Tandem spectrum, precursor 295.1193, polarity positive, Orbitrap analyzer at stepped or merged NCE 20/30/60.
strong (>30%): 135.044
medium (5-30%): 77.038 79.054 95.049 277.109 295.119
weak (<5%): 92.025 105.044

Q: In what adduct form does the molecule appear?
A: [M+H]+
Q: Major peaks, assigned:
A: 277.109 C16H13N4O+, 135.044 C8H7O2+, 95.049 C6H7O+, 79.054 C6H7+, 77.038 C6H5+
Q: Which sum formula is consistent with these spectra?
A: C16H14N4O2
Q: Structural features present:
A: amide; methoxy; benzene ring; pyridine; pyrazole
Q: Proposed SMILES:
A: COc1ccccc1C(=O)Nc1cn[nH]c1-c1ccccn1
